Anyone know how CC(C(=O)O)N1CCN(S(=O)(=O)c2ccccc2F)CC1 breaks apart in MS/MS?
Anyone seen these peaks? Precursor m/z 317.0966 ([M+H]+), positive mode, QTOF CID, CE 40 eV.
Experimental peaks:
72.0818 | 93 <C4H10N+>; 84.0815 | 87 <C5H10N+>; 97.0768 | 154 <C5H9N2+>; 99.0924 | 81 <C5H11N2+>; 111.0928 | 94 <C6H11N2+>; 112.0999 | 94 <C6H12N2+>; 113.1083 | 999 <C6H13N2+>; 271.0916 | 647 <C12H16FN2O2S+>
